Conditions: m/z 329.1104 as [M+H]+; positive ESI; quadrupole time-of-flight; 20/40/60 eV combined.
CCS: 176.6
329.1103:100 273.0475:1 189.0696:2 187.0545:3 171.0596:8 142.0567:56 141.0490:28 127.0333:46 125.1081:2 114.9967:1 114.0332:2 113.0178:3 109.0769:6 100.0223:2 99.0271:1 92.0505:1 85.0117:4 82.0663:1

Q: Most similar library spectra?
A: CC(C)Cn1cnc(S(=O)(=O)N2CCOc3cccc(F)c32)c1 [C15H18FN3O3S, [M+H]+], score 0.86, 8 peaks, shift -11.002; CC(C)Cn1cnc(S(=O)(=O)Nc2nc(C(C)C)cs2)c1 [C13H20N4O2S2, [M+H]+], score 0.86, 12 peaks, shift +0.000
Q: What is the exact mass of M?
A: 328.1028
Q: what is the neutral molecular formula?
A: C13H20N4O2S2
Q: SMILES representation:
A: CCc1nc(NS(=O)(=O)c2cn(CC(C)C)cn2)sc1C
Q: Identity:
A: N-(4-ethyl-5-methyl-1,3-thiazol-2-yl)-1-(2-methylpropyl)-1H-imidazole-4-sulfonamide
